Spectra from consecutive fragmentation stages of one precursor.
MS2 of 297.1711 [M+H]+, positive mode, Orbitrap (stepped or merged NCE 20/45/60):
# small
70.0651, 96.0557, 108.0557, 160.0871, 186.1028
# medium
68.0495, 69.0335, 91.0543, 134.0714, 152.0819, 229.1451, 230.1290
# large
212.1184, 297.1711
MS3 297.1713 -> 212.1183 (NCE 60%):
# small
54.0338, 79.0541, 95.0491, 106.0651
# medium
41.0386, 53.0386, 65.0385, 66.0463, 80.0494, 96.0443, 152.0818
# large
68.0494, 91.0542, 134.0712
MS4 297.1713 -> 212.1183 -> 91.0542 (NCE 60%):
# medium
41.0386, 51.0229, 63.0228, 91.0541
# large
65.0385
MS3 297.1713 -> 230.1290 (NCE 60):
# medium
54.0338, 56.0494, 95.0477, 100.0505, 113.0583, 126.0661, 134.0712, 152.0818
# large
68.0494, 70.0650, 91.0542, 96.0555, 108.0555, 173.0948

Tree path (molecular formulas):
C17H21N4O+ -(C4H7NO)-> C13H14N3+ -(C6H7N3)-> C7H7+
Identify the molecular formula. C17H20N4O. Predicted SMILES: c1cccc(Cc2nnc3n2CC(NC(=O)C2CC2)CC3)c1.
